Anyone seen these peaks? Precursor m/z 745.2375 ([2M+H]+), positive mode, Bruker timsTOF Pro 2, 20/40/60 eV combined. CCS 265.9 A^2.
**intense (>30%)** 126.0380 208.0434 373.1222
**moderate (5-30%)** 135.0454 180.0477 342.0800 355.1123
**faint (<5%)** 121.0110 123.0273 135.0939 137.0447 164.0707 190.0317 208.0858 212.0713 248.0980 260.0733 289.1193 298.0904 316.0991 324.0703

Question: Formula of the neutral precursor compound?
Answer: C19H20N2O4S
Question: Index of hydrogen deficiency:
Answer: 11
Question: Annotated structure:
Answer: CN(Cc1ccc(C(=O)O)cc1)C(=O)C1CC(=O)N(C)C1c1cccs1
Question: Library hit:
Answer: 4-({N-methyl-1-[1-methyl-5-oxo-2-(thiophen-2-yl)pyrrolidin-3-yl]formamido}methyl)benzoic acid
